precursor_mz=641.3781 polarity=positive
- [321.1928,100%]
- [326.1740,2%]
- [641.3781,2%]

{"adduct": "[2M+H]+", "neutral_mass": "320.1848", "formula": "C16H24N4O3", "precursor_ion": "C32H49N8O6+", "instrument": "Bruker timsTOF Pro 2", "collision_energy": "20 eV", "ccs": "249.2"}
